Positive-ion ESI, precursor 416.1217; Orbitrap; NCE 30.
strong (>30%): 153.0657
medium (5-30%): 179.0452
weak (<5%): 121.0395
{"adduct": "[M+H]+", "candidate_formulas": "C21H16F3N3O3 (+0.1 ppm), C12H18F4N7O3P (-0.2 ppm), C10H23FN9O2PS2 (+1.6 ppm), C20H21ClF3NO3 (-4.3 ppm); 99 CHNOPSFCl formulas within 5 ppm", "formula": "C21H16F3N3O3", "precursor_ion": "C21H17F3N3O3+", "fragments": "179.0452 C8H7N2O3+, 153.0657 C7H9N2O2+, 121.0395 C6H5N2O+", "smiles": "COc1ccncc1C(=O)NC(=O)Nc1ccc(-c2ccccc2)c(C(F)(F)F)c1", "name": "S1P1 Agonist III"}
